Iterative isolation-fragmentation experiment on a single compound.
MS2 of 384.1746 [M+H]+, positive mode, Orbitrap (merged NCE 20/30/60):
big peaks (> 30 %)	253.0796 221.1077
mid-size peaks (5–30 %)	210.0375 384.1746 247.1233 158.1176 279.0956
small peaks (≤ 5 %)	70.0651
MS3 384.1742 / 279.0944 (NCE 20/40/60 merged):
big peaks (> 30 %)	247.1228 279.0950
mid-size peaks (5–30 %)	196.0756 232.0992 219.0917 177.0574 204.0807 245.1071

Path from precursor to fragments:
C21H26N3O2S+, minus C4H11NO2 gives C17H15N2S+
1. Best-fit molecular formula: C21H25N3O2S
2. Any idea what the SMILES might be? OCCOCCN1CCN(C2=Nc3ccccc3Sc3ccccc32)CC1
3. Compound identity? quetiapine
